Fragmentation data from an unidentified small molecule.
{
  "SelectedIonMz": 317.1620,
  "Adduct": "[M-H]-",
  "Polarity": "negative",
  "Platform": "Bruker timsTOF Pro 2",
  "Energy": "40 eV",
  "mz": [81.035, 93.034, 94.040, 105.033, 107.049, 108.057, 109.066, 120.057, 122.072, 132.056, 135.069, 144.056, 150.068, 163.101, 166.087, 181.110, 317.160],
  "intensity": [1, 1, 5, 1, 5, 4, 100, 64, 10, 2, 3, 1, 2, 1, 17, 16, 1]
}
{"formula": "C16H22N4O3", "groups": "amide; furan", "smiles": "CCc1cc(C)c(C(=O)N(C)CC2OCCC2c2ncn[nH]2)o1"}
